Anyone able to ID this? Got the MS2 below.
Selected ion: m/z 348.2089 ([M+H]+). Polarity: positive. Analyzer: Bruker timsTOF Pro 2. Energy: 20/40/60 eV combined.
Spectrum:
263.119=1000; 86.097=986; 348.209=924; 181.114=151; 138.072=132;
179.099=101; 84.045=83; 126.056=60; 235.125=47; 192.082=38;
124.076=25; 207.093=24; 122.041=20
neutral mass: 347.2009
precursor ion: C19H27FN3O2+
fragments: 263.119 C14H16FN2O2+, 181.114 C10H14FN2+, 179.099 C10H12FN2+, 138.072 C8H9FN+, 86.097 C5H12N+
formula: C19H26FN3O2
rdbe: 8
groups: amide, lactam, aniline nitrogen, benzene ring, piperazine, aryl fluoride
smiles: CC(C)CN1CC(C(=O)N2CCN(c3ccccc3F)CC2)CC1=O
